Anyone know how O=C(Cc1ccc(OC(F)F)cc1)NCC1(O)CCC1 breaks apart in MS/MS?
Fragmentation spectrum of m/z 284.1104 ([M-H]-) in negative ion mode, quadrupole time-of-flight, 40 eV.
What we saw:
over 30% | 157.0478 [C8H7F2O-] 106.0419 [C7H6O-]
5 to 30% | 137.0412 [C8H6FO-] 183.0250 98.0608 [C5H8NO-] 66.9999 [CHF2O-] 109.0483 137.0389
CCS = 166.4
